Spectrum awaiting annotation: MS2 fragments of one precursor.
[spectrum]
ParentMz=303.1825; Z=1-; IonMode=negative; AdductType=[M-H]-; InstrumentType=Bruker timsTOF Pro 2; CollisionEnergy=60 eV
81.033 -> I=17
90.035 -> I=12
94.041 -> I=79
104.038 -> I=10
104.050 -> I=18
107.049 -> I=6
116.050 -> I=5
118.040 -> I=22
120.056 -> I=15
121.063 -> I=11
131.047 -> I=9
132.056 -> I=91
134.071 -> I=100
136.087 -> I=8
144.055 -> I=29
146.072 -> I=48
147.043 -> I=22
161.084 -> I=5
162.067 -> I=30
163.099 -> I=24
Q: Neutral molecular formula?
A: C16H24N4O2
Q: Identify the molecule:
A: 2-cyclopentylidene-N-{[(1S,2S,4R)-2-hydroxy-4-(4H-1,2,4-triazol-3-yl)cyclopentyl]methyl}propanamide
Q: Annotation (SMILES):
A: CC(C(=O)NCC1CC(c2nnc[nH]2)CC1O)=C1CCCC1
